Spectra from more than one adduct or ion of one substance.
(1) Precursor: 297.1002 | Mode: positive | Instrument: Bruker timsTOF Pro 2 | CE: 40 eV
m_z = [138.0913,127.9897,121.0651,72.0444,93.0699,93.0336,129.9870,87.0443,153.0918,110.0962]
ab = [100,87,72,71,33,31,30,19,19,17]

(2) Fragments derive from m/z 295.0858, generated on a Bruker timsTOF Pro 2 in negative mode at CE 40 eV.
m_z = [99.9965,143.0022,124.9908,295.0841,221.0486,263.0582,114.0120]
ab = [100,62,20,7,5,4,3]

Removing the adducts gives 296.0929 from 297.1002 as [M+H]+, 296.0931 from 295.0858 as [M-H]-.
FORMULA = C14H17ClN2O3
FRAGMENTS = from the [M+H]+ precursor, 138.0913 C8H12NO+; 127.9897 C5H3ClNO+; 121.0651 C8H9O+; 93.0699 C7H9+; 72.0444 C3H6NO+
SMILES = COC(=O)C1C2CCC(C2)C1NC(=O)c1cc(Cl)c[nH]1
NAME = methyl 3-(4-chloro-1H-pyrrole-2-amido)bicyclo[2.2.1]heptane-2-carboxylate
